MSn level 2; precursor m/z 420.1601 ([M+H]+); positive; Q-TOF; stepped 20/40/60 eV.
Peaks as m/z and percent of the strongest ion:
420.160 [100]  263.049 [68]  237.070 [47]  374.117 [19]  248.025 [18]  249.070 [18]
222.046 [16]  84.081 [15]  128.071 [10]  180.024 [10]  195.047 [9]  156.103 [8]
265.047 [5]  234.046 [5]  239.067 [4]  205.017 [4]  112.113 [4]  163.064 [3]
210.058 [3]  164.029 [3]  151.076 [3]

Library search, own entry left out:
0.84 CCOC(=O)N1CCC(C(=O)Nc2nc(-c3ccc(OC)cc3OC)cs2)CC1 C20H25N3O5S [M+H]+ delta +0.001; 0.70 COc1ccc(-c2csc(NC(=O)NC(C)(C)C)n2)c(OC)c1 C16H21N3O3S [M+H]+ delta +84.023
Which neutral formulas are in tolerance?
C20H25N3O5S (+3.2 ppm), C23H21F4NO2 (+4.7 ppm), C17H21N7O6 (-6.0 ppm), C24H17N7O (+8.0 ppm), C16H25F4NO7 (-9.3 ppm); 146 CHNOPSFCl formulas within 10 ppm
Based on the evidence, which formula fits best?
C20H25N3O5S
Peak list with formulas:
374.117 C18H20N3O4S+, 128.071 C6H10NO2+, 84.081 C5H10N+
Suggested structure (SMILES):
n1c(-c2ccc(OC)cc2OC)csc1NC(=O)C1CCCN(C(=O)OCC)C1
